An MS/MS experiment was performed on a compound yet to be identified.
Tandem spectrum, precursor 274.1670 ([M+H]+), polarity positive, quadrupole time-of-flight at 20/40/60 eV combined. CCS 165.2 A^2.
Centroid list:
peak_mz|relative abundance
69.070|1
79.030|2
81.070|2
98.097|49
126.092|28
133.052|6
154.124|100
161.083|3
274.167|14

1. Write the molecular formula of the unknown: C14H19N5O
2. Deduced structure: n1ccnc(C#N)c1NCCCN1CCCCCC1=O
